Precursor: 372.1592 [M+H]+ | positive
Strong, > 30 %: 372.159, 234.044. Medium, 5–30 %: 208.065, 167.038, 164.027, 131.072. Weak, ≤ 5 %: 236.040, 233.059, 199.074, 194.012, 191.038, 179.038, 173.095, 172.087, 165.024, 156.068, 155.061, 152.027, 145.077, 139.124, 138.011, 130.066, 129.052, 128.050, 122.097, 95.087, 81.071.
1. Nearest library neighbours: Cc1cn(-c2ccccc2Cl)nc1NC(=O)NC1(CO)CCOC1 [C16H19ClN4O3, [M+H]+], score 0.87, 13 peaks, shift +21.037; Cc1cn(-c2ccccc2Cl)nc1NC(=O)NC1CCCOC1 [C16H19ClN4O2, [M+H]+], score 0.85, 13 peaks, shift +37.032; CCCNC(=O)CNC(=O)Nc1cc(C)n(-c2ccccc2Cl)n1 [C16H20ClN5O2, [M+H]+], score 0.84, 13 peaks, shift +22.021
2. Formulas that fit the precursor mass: C19H22ClN5O (+1.7 ppm), C10H23F5N5O2P (+2.6 ppm), C19H24F3NOS (-3.1 ppm); 77 CHNOPSFCl formulas within 10 ppm
3. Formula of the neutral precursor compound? C19H22ClN5O
4. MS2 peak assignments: 234.044 C11H9ClN3O+; 208.065 C10H11ClN3+; 95.087 C7H11+
5. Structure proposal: Cc1cc(NC(=O)NCC2CCC(C#N)CC2)nn1-c1ccccc1Cl
6. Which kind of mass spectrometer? Bruker timsTOF Pro 2
7. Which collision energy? stepped 20/40/60 eV
8. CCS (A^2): 200.5
